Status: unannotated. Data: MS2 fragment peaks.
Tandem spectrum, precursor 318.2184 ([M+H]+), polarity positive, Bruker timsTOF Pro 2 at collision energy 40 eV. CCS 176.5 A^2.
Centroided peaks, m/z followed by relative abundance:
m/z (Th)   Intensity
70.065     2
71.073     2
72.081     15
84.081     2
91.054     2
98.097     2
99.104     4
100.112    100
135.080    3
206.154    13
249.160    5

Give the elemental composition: C18H27N3O2
What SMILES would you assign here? C=C1CN(C(=O)NCc2ccccc2OCCN(CC)CC)C1
Structure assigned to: N-({2-[2-(diethylamino)ethoxy]phenyl}methyl)-3-methylideneazetidine-1-carboxamide
